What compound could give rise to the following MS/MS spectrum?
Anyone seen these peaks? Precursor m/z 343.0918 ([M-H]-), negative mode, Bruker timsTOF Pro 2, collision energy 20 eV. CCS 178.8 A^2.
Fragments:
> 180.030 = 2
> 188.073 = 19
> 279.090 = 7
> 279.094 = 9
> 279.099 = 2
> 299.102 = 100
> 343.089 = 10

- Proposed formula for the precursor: C15H14F3N2O4-
- Can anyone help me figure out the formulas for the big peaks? 299.102 C14H14F3N2O2-, 279.094 C14H13F2N2O2-
- Which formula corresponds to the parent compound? C15H15F3N2O4
- How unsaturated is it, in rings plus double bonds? 8
- Substructures: carboxylic acid; amide; lactam; benzene ring; trifluoromethyl
- Candidate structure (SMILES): O=C(O)Cc1cccc(NC(=O)C2CC(=O)N(CC(F)(F)F)C2)c1
- Name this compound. 2-{3-[5-oxo-1-(2,2,2-trifluoroethyl)pyrrolidine-3-amido]phenyl}acetic acid
